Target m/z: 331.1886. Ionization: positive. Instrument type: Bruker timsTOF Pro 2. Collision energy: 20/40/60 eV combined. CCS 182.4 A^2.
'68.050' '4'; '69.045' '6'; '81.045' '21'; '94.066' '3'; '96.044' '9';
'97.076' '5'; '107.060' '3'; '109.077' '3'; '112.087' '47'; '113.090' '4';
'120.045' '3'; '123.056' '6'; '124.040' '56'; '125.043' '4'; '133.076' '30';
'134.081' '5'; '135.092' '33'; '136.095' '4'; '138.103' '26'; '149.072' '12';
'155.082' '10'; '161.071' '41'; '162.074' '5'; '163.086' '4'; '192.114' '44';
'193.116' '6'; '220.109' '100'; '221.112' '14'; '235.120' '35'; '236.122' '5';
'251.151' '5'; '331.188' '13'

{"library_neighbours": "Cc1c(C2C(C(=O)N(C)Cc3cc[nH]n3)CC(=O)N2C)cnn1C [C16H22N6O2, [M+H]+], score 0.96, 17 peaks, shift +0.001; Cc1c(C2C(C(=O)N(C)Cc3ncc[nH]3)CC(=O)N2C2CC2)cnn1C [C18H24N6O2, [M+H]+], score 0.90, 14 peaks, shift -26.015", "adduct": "[M+H]+", "candidate_formulas": "C16H22N6O2 (+2.7 ppm), C16H30N2OS2 (+4.1 ppm), C17H31O2PS (+9.3 ppm); 37 CHNOPSFCl formulas within 10 ppm", "formula": "C16H22N6O2", "fragments": "220.109 C11H14N3O2+; 124.040 C6H6NO2+; 112.087 C5H10N3+", "groups": "amide, lactam, imidazole, pyrazole", "smiles": "Cc1c(C2C(C(=O)N(C)Cc3ncc[nH]3)CC(=O)N2C)cnn1C"}
